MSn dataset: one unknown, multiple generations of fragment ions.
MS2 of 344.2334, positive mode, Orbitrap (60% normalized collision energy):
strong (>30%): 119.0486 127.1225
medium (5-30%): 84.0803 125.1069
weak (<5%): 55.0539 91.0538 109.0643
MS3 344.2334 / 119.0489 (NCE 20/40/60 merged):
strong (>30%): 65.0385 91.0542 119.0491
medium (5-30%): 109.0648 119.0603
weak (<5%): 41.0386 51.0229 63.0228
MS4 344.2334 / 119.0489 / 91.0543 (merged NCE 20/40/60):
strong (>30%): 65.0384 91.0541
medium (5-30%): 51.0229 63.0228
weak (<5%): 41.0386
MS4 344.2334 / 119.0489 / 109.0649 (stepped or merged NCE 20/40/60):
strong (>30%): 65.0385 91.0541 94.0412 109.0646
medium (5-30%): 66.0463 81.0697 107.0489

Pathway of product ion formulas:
C20H30N3O2+, minus C12H23N3O gives C8H7O+, minus CO gives C7H7+
1. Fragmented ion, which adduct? [M+H]+
2. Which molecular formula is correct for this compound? C20H29N3O2
3. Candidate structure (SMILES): Cc1ccc(C(=O)NC(C(=O)N2CCN3CCCC3C2)C(C)C)cc1
